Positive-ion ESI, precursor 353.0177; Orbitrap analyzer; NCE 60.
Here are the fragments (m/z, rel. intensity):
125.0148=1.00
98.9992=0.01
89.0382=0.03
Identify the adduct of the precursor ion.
[M+H]+
Formula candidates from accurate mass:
C15H13ClN2O2S2 (-0.8 ppm), C15H4F4N2O4 (-0.8 ppm), C11H11F2N2O5PS (+2.8 ppm), C16H14ClO3PS (+4.1 ppm), C8H11ClF2N2O9 (-4.8 ppm); 79 CHNOPSFCl formulas within 5 ppm
Based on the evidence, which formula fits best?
C15H13ClN2O2S2
Which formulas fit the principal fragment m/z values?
125.0148 C7H6Cl+, 89.0382 C7H5+
Structurally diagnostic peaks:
125.0148 = chlorobenzyl
Proposed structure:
Cc1ccc2c(c1)NC(SCc1ccccc1Cl)=NS2(=O)=O
